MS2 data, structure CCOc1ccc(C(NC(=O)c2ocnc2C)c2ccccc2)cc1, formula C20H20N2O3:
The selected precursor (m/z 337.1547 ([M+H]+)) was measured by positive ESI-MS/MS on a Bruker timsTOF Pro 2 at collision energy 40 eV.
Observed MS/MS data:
tall, above 30% of base peak: [183.081 [C13H11O+], 211.112 [C15H15O+]]
medium, 5-30%: [155.086 [C12H11+], 165.070 [C13H9+]]
short, below 5%: [153.070 [C12H9+], 203.086]
